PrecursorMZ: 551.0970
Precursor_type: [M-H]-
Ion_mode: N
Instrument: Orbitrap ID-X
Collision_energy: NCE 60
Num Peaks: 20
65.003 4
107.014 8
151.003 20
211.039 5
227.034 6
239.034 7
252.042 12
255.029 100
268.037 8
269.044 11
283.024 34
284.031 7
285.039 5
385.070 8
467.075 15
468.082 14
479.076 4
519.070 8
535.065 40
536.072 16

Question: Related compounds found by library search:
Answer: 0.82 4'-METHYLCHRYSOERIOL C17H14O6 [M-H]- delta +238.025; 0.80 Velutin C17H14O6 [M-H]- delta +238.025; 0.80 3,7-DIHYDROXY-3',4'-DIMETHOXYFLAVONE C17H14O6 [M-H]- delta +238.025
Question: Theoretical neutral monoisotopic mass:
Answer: 552.1056
Question: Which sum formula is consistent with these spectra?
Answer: C31H20O10
Question: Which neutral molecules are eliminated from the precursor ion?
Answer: CH3 (a methyl radical) to 536.072
Question: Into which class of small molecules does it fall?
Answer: Biflavonoids and polyflavonoids
Question: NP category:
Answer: Shikimates and Phenylpropanoids / Flavonoids
Question: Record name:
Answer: 4'-O-Methylochnaflavone
Question: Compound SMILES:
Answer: COc1ccc(-c2cc(=O)c3c(O)cc(O)cc3o2)cc1Oc1ccc(-c2cc(=O)c3c(O)cc(O)cc3o2)cc1
Question: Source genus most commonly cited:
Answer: Ochna
